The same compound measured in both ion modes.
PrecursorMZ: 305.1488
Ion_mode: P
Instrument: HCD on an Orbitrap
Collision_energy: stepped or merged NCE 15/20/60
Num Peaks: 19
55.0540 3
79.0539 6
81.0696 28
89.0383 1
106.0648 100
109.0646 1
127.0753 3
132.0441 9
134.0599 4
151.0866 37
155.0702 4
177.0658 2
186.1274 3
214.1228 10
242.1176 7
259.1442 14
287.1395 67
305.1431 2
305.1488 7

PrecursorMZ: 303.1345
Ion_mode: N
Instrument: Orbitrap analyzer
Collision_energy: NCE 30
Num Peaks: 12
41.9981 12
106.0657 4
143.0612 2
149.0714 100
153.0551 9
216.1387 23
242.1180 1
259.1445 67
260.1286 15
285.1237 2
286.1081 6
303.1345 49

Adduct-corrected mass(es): 304.1415 from 305.1488 as [M+H]+, 304.1418 from 303.1345 as [M-H]-.
- From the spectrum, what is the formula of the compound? C16H20N2O4
- Major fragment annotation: from the [M-H]- precursor, 260.1286 C15H18NO3-, 259.1445 C15H19N2O2-, 216.1387 C14H18NO-, 149.0714 C8H9N2O-, 41.9981 CNO-
- Please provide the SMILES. NC(=O)Cc1ccc(NC(=O)C2CCCC(C(=O)O)C2)cc1
